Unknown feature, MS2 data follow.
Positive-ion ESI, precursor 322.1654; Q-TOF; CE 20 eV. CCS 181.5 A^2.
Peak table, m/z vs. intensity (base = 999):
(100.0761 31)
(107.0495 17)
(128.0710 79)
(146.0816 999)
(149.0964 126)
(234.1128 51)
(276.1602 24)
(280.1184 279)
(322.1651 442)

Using [M+H]+, the arithmetic 322.1654 - 1.0073 gives 321.1581 Da for M.
Considering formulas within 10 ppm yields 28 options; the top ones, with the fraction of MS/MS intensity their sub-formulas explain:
C10H23N7O3S -0.6 ppm, 100%
C17H23NO5 +1.6 ppm, 100%
C11H24N5O4P +4.8 ppm, 100%
C10H20FN7O4 +6.4 ppm, 100%
Rather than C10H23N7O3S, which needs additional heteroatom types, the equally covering C17H23NO5 is selected (+1.6 ppm, RDBE 7).
Fragment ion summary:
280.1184 C14H18NO5+, loss of propene (C3H6)
234.1128 C13H16NO3+, loss of C4H8O2
149.0964 C10H13O+, loss of C7H11NO4
146.0816 C6H12NO3+, loss of C11H12O2
128.0710 C6H10NO2+, loss of C11H14O3
100.0761 C5H10NO+, loss of C12H14O4
These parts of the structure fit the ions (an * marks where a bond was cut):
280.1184 *Oc1cccc(CC(=O)N2CCCC(O)(C(=O)O)C2)c1
234.1128 *Oc1cccc(CC(=O)N2CCCC(*)(O)C2)c1
149.0964 *Cc1cccc(OC(C)C)c1
146.0816 *N1CCCC(O)(C(=O)O)C1
So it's CC(C)Oc1cccc(CC(=O)N2CCCC(O)(C(=O)O)C2)c1, which fits C17H23NO5.
